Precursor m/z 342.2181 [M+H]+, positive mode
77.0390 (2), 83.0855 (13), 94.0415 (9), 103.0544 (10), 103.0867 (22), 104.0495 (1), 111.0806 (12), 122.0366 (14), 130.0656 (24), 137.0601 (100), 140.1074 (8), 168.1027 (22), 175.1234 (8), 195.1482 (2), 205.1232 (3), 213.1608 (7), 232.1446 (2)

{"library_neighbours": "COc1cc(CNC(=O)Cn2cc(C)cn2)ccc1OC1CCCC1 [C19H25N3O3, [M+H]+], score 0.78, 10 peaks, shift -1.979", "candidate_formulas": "C12H29ClFN7O (+0.6 ppm), C20H27N3O2 (+1.5 ppm), C18H32NO3P (-3.4 ppm), C14H32ClN3O4 (+7.9 ppm), C18H26F3N3 (+8.6 ppm); 29 CHNOPSFCl formulas within 10 ppm", "formula": "C20H27N3O2", "smiles": "CCN(C(=O)CNC(=O)CC1CCCC1)C(C)c1ccc(C#N)cc1", "instrument": "Bruker timsTOF Pro 2", "collision_energy": "20/40/60 eV combined", "ccs": "193.4"}
